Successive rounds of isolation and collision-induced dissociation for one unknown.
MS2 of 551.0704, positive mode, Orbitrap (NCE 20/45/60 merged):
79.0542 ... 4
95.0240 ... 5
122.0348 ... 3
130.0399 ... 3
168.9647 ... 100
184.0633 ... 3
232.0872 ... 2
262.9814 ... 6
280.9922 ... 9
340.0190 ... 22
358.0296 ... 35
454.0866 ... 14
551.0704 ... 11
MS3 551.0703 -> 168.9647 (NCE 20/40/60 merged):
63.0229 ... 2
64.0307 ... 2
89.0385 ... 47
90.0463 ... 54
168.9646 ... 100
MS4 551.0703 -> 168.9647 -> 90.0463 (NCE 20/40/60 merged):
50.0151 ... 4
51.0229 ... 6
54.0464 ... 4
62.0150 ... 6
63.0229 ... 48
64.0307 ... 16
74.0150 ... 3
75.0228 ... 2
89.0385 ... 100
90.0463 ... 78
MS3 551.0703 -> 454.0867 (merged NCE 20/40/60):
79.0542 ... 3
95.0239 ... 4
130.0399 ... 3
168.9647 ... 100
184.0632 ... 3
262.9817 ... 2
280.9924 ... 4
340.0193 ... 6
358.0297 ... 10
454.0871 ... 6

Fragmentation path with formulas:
C21H24BrN6O5S+ -(C14H18N6O5S)-> C7H6Br+ -(Br)-> C7H6+
C21H24BrN6O5S+ -(H3NO3S)-> C21H21BrN5O2+
Precursor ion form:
[M+H]+
What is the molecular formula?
C21H23BrN6O5S
SMILES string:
NS(=O)(=O)OCC1CC(Nc2ncncc2C(=O)c2ccn(Cc3cccc(Br)c3)n2)CC1O
